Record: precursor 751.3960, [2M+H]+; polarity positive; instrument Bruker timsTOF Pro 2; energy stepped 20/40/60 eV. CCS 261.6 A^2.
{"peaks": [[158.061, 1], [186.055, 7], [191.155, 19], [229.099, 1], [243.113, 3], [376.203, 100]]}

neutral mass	375.1947
formula	C23H25N3O2
precursor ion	C46H51N6O4+
name	3-[2-(3-benzyl-4-methylpiperazin-1-yl)-2-oxoethyl]-1,2-dihydroisoquinolin-1-one
smiles	c1c(CC(=O)N2CCN(C)C(Cc3ccccc3)C2)[nH]c(=O)c2ccccc12
